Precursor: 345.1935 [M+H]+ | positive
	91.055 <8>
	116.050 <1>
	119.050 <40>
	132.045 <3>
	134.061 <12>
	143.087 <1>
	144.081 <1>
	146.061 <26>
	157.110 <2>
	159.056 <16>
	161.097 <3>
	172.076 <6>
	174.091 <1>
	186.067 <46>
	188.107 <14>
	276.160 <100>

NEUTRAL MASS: 344.1848
FORMULA: C18H24N4O3
FRAGMENTS: 276.160 C16H22NO3+, 188.107 C12H14NO+, 186.067 C10H8N3O+, 146.061 C9H8NO+, 119.050 C8H7O+
DIAGNOSTIC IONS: 91.055 = benzyl/tropylium
SMILES: COCC1CN(C(=O)c2ccccc2Cn2cncn2)CC(C)(C)O1
NAME: 6-(methoxymethyl)-2,2-dimethyl-4-{2-[(1H-1,2,4-triazol-1-yl)methyl]benzoyl}morpholine
INSTRUMENT: Bruker timsTOF Pro 2
COLLISION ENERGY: 40 eV
CCS: 185.0
